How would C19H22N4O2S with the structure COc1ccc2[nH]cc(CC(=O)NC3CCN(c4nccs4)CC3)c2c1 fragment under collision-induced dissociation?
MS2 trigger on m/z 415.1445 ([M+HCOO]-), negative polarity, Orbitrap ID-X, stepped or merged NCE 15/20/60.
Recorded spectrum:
44.998 6
144.045 35
145.053 71
147.032 2
159.032 5
354.115 3
369.139 100
